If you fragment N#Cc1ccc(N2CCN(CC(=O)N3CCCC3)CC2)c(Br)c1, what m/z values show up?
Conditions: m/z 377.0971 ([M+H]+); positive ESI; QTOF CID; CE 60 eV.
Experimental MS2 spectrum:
+++ (above 30% of base peak) | 206.956 [C8H4BrN2+]
++ (5-30%) | 263.006	207.953	234.987 [C10H8BrN2+]	155.061 [C10H7N2+]	179.944 [C7H3BrN+]	247.982 [C10H7BrN3+]	184.087 [C11H10N3+]
+ (below 5%) | 208.971 [C8H6BrN2+]	156.069 [C10H8N2+]	199.111	156.057	143.061 [C9H7N2+]	261.998 [C11H9BrN3+]	144.068 [C9H8N2+]	157.077 [C10H9N2+]
